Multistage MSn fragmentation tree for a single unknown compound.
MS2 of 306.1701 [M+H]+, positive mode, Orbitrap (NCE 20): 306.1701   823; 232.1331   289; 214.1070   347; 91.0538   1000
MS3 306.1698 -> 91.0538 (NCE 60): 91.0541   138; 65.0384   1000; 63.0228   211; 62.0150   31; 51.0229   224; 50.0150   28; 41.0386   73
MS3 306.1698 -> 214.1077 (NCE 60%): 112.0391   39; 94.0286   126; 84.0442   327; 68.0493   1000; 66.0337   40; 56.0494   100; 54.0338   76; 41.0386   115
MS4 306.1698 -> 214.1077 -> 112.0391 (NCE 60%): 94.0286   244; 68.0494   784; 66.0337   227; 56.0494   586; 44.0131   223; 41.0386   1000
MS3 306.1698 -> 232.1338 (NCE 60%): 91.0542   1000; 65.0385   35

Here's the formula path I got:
C17H24NO4+ -(C10H17NO4)-> C7H7+
C17H24NO4+ -(C7H8)-> C10H16NO4+ -(C5H10O2)-> C5H6NO2+
C17H24NO4+ -(C3H6O2)-> C14H18NO2+
Q: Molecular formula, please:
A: C17H23NO4
Q: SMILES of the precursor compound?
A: CCOC(=O)C1CCC(C(=O)OCC)N1Cc1ccccc1
Q: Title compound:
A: diethyl (2R,5R)-1-benzylpyrrolidine-2,5-dicarboxylate
